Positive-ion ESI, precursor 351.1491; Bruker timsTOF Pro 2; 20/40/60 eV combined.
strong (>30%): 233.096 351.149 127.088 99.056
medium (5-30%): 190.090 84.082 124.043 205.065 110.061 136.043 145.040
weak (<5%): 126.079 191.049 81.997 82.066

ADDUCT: [M+H]+
NEUTRAL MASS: 350.1413
DIAGNOSTIC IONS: 84.082 = tetrahydropyridinium (piperidine type)
FORMULA: C16H22N4O3S
SMILES: CCCS(=O)(=O)NC1CCN(c2nc(-c3ccccc3)no2)CC1
